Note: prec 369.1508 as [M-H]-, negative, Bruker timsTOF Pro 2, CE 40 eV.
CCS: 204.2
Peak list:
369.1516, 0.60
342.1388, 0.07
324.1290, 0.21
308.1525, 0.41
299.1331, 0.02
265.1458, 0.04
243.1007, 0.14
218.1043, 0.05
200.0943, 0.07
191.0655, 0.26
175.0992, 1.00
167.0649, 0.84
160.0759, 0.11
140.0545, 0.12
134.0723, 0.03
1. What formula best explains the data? C18H22N6OS
2. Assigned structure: Cc1nn(C)c(C)c1-c1cc(C(=O)Nc2nc3c(s2)CCCCC3)[nH]n1
